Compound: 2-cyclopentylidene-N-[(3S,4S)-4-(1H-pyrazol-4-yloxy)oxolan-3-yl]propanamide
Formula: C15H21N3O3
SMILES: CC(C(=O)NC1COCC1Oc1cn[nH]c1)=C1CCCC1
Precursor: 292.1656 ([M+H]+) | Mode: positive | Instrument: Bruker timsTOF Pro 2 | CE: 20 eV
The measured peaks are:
**W [0-5%]** 196.0722 [C8H10N3O3+]; 192.1391 [C12H18NO+]
**M [5-30%]** 292.1665 [C15H22N3O3+]; 95.0859 [C7H11+]; 170.0930 [C7H12N3O2+]
**S [30-100%]** 123.0808 [C8H11O+]
